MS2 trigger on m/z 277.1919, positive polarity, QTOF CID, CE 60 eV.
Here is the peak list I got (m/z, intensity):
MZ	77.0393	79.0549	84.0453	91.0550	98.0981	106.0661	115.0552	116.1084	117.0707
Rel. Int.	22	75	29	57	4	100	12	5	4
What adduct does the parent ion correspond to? [M+H]+
Mass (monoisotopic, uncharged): 276.1838
Precursor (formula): C16H25N2O2+
For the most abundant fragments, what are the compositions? 106.0661 C7H8N+; 91.0550 C7H7+; 79.0549 C6H7+
Fragment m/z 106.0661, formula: C7H8N+
Loss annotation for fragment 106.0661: C9H17NO2
Characteristic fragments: 91.0550 = benzyl/tropylium, 77.0393 = phenyl
What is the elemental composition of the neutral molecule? C16H24N2O2
DBE: 6
Predicted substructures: amide; primary amine; benzene ring; morpholine
Compound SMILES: CC1CN(C(=O)C(C)C(N)c2ccccc2)C(C)CO1
